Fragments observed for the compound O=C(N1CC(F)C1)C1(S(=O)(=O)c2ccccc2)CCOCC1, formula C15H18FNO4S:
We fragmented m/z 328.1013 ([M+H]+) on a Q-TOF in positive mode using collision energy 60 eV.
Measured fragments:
m/z (Th) | 77.039 | 83.049 | 88.056 | 97.011 | 102.035 | 110.061 | 125.007 | 156.083
rel. int. | 26 | 21 | 19 | 93 | 42 | 65 | 98 | 100
label | C6H5+ | C5H7O+ | C4H7FN+ | - | C4H5FNO+ | - | - | C8H11FNO+
